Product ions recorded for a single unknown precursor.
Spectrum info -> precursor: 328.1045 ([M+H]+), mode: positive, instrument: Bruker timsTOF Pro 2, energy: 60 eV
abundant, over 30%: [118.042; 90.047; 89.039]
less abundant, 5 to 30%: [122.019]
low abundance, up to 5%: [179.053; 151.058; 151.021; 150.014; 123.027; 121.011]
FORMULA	C15H21NO3S2
GROUPS	amide, thioether, benzene ring
SMILES	CCSCc1ccc(C(=O)N2CCCS(=O)(=O)CC2)cc1
